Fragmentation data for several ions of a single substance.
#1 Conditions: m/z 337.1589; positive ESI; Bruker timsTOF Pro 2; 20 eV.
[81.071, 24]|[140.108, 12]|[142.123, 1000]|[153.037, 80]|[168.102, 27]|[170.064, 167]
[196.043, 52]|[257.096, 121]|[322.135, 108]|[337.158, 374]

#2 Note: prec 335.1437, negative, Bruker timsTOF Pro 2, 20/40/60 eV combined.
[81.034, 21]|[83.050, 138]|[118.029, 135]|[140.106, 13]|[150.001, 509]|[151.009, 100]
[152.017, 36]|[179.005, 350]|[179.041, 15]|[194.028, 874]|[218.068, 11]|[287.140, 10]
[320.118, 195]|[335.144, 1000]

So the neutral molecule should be 336.1516 from 337.1589 as [M+H]+; 336.1510 from 335.1437 as [M-H]-.
Question: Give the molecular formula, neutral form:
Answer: C17H24N2O3S
Question: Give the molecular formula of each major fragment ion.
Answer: from the [M-H]- precursor, 320.118 C16H20N2O3S-, 194.028 C9H8NO2S-, 179.005 C8H5NO2S-, 150.001 C7H4NOS-, 83.050 C5H7O-
Question: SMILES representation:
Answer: O=S(C)c1ccc(CNC(=O)N2CCOC3(CCCC3)C2)cc1
